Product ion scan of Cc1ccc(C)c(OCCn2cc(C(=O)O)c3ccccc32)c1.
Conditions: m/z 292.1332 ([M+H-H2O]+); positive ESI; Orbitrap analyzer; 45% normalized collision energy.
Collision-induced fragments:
143.036 100 C9H5NO+
105.070 8 C8H9+
143.073 5 C10H9N+
149.096 5 C10H13O+
170.060 4 C11H8NO+
171.068 4 C11H9NO+
121.101 4 C9H13+
